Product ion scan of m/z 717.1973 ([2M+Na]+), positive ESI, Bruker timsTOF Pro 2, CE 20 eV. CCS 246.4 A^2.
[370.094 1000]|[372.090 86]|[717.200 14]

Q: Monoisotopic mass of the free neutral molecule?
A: 347.1037
Q: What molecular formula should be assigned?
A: C17H18ClN3O3
